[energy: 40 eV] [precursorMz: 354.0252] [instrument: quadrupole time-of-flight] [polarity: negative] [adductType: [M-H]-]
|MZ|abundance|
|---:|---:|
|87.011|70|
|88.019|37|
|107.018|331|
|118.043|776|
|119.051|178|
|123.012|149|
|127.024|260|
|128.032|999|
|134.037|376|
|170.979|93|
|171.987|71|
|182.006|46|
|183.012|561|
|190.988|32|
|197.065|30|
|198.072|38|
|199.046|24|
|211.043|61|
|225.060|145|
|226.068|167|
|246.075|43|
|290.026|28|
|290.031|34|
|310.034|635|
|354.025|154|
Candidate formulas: C15H11F2NO5S (-0.3 ppm), C13H11ClFN5O2S (+5.3 ppm), C13H5N7O6 (+6.6 ppm), C15H12ClF2N3OS (-9.3 ppm), C9H11ClF5N3O4 (-9.4 ppm); 132 CHNOPSFCl formulas within 10 ppm. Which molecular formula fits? C15H11F2NO5S. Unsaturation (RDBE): 10. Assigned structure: O=C(O)c1cc(NS(=O)(=O)c2ccc3c(c2)CCO3)c(F)cc1F. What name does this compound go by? 5-(2,3-dihydro-1-benzofuran-5-sulfonamido)-2,4-difluorobenzoic acid.
